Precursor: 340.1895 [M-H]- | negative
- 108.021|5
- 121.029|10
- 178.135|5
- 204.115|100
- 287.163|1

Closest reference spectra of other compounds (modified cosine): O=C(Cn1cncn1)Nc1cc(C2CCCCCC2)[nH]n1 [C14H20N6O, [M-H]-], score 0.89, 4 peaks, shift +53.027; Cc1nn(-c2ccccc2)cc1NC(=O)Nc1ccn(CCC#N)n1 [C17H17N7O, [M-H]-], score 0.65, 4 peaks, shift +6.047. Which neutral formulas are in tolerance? C14H32NO6P (+0.2 ppm), C17H23N7O (+1.1 ppm), C16H28ClN5O (-4.3 ppm), C14H29F2N3O2S (+5.6 ppm), C19H32ClNS (+7.0 ppm); 31 CHNOPSFCl formulas within 10 ppm. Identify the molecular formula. C17H23N7O. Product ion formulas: 204.115 C11H14N3O-; 178.135 C10H16N3-; 108.021 C4H2N3O-. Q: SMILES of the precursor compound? N#CCCn1ccc(NC(=O)Nc2cc(CC3CCCCC3)n[nH]2)n1. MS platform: Bruker timsTOF Pro 2. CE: 20/40/60 eV combined. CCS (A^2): 199.4.
